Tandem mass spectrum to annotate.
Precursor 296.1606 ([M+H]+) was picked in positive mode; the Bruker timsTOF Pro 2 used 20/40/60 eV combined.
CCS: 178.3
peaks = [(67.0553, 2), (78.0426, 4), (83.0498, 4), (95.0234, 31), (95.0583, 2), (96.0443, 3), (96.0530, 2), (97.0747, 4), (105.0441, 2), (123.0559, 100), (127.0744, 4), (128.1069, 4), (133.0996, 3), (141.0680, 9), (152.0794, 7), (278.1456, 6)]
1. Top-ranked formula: C14H21N3O4
2. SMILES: O=C(NCC(C(=O)O)C1CCOCC1)c1cnn(CC)c1
